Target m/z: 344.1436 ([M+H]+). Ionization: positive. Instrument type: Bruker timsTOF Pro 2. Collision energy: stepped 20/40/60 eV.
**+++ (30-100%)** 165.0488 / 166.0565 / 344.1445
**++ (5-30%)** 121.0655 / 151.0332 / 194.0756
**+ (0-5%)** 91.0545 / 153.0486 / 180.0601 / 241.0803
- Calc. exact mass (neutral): 343.1354
- Precursor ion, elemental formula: C18H22N3O2S+
- Product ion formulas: 194.0756 C9H12N3S+; 166.0565 C8H10N2S+; 165.0488 C8H9N2S+; 151.0332 C7H7N2S+; 121.0655 C8H9O+
- Which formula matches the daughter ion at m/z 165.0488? C8H9N2S+
- Lost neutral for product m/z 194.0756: C9H10O2
- Can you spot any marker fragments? 91.0545 = benzyl/tropylium
- Neutral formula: C18H21N3O2S
- Calculate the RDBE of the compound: 10
- functional_groups: amide; methoxy; benzene ring; imidazole; thiazole
- Structure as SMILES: COC(C(=O)N(C)Cc1c(C)nc2sc(C)cn12)c1ccccc1
